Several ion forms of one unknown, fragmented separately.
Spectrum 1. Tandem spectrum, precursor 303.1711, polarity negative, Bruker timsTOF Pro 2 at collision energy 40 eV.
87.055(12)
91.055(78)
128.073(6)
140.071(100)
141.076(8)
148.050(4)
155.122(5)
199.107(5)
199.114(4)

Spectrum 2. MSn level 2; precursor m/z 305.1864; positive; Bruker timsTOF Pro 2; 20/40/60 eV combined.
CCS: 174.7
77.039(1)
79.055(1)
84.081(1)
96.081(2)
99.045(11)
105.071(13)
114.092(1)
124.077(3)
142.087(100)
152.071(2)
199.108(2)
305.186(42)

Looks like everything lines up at 304.1784 from 303.1711 as [M-H]-, 304.1791 from 305.1864 as [M+H]+ neutral.
1. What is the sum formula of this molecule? C17H24N2O3
2. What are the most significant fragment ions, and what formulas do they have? from the [M-H]- precursor, 155.122 C8H15N2O-; 140.071 C7H10NO2-; 128.073 C6H10NO2-; 91.055 C7H7-; 87.055 C3H7N2O-
3. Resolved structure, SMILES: Cc1ccccc1CN(C)C(=O)CN1CCCC(C(=O)O)C1
